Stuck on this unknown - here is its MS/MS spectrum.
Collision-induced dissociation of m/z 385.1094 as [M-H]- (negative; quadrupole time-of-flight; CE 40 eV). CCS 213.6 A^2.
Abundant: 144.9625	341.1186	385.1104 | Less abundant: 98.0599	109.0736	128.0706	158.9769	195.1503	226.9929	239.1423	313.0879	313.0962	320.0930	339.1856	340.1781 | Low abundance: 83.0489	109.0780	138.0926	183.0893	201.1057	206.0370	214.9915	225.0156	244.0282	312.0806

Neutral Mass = 386.1164
Precursor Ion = C18H23Cl2N2O3-
Fragments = 341.1186 C17H23Cl2N2O-; 144.9625 C6H3Cl2-; 128.0706 C6H10NO2-
Neutral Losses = CO2 (carbon dioxide) to 341.1186
Formula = C18H24Cl2N2O3
Rdbe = 7
Smiles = CCC(CC)(NC(=O)C1CCC(C(=O)O)NC1)c1ccc(Cl)c(Cl)c1
